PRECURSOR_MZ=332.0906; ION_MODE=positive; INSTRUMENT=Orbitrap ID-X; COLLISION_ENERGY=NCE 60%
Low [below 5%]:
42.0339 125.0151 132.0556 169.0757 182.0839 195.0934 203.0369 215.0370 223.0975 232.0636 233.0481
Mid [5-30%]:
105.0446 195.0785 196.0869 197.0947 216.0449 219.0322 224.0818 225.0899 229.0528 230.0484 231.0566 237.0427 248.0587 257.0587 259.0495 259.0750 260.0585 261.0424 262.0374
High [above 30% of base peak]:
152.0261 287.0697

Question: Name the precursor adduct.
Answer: [M+H]+
Question: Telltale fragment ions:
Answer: 125.0151 = chlorobenzyl
Question: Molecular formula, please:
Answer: C15H14ClN5O2
Question: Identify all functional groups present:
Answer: amide; benzene ring; pyrazole; aryl chloride
Question: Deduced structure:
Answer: Cc1nn(CC(N)=O)c(=O)c2nn(-c3ccccc3Cl)c(C)c12
